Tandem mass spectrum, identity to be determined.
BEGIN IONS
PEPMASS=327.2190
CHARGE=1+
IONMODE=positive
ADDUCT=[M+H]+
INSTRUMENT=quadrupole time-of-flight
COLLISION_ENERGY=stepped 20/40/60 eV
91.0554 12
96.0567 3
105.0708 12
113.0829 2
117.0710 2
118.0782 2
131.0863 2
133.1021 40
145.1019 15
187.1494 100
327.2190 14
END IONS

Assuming [M+H]+, what neutral mass results? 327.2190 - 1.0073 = 326.2117 Da.
formula_candidates=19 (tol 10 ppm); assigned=C19H26N4O; error=+3.3 ppm; rdbe=9
Breaking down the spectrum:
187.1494 C14H19+, loss of C5H8N4O
145.1019 C11H13+, loss of C8H14N4O
133.1021 C10H13+, loss of C9H14N4O
105.0708 C8H9+, loss of C11H18N4O
96.0567 C4H6N3+, loss of C15H21NO
91.0554 C7H7+, loss of C12H20N4O; benzyl/tropylium
Identification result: 1-[4-(propan-2-yl)phenyl]-N-[1-(1H-1,2,4-triazol-3-yl)ethyl]cyclopentane-1-carboxamide (C19H26N4O) with SMILES CC(C)c1ccc(C2(C(=O)NC(C)c3nc[nH]n3)CCCC2)cc1.
